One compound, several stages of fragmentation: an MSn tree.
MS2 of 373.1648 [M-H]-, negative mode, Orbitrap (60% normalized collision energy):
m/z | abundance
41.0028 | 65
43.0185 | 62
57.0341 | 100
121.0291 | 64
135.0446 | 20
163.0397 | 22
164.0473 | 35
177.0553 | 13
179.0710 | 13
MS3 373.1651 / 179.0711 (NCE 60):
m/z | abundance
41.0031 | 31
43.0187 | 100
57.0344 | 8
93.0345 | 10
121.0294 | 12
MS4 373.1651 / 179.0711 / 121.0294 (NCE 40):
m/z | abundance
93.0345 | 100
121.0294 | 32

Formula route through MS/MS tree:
C21H25O6-, minus C11H14O3 gives C10H11O3-, minus C3H6O gives C7H5O2-
{"formula": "C21H26O6", "class": "Linear diarylheptanoids", "np_class": "Shikimates and Phenylpropanoids > Diarylheptanoids", "name": "(5S)-5-hydroxy-1,7-bis(4-hydroxy-3-methoxyphenyl)heptan-3-one", "smiles": "COc1cc(CCC(=O)CC(O)CCc2ccc(O)c(OC)c2)ccc1O"}
